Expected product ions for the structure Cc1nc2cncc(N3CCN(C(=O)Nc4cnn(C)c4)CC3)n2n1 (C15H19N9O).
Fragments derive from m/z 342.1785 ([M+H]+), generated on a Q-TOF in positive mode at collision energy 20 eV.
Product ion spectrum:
# over 30%
219.136; 245.115
# 5 to 30%
124.051; 203.104; 342.179
# up to 5%
176.093; 190.109
Ion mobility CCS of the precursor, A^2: 176.1
